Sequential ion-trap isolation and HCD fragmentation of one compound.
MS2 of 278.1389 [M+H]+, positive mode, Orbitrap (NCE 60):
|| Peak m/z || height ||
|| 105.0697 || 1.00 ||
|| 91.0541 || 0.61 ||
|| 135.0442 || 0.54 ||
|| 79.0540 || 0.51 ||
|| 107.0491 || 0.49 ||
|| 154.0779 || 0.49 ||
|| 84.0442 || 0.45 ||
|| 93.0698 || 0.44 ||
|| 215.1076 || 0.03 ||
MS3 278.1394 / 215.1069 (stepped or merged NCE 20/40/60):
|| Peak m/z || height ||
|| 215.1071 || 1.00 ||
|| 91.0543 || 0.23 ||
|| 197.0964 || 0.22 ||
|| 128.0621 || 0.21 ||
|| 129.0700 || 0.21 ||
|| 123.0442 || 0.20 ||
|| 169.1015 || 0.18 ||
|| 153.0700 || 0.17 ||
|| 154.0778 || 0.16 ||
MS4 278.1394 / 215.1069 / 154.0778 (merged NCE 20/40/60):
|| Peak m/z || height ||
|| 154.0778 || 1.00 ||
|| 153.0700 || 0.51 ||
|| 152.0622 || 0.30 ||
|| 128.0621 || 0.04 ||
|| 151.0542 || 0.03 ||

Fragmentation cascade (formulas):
C15H20NO4+, minus CH5NO2 gives C14H15O2+
{"formula": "C15H19NO4", "class": "Lipids and lipid-like molecules > Prenol lipids > Terpene lactones", "smiles": "CC(=CC(=O)CC12C(=O)OC3(C)CCC1CC32)C(N)=O", "name": "Pinthunamide"}
